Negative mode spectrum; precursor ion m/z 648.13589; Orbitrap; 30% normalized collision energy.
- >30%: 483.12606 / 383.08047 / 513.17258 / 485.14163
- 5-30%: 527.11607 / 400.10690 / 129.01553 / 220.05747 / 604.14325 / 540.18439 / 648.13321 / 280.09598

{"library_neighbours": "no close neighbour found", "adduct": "[M-H]-", "neutral_mass": "649.1443", "formula": "C31H25F2N5O7S", "fragments": "604.14325 C30H24F2N5O5S-, 129.01553 C6H3F2O-", "neutral_losses": "CO2 (carbon dioxide) to 604.14325", "smiles": "COc1ncc(-c2ccc3c(Nc4cc(Oc5cc(F)cc(F)c5)cc(C(=O)O)c4)c(S(=O)(=O)NC4CC4)cnc3c2)c(OC)n1"}
